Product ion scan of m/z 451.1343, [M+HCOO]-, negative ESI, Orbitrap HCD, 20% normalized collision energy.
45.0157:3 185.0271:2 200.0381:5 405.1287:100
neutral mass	406.1363
candidate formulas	C20H23FN2O4S (-0.4 ppm), C11H23FN4O11 (+3.4 ppm), C20H26ClF3OS (+3.9 ppm); 91 CHNOPSFCl formulas within 5 ppm
formula	C20H23FN2O4S
neutral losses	CH2O2 (formic acid from the adduct) to 405.1287
groups	amide, sulfonamide, benzene ring, piperidine, aryl fluoride
smiles	CCOc1cccc(S(=O)(=O)N2CCC(C(=O)Nc3ccc(F)cc3)CC2)c1
